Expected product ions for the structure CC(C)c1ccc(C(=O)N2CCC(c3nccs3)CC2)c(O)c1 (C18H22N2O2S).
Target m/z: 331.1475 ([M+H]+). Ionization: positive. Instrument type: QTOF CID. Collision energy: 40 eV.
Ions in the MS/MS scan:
strong (>30%): 163.076 [C10H11O2+] 169.080 [C8H13N2S+]
medium (5-30%): 148.053 [C9H8O2+] 152.054 [C8H10NS+] 167.065 [C8H11N2S+]
weak (<5%): 120.058 [C8H8O+]
CCS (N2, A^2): 182.5
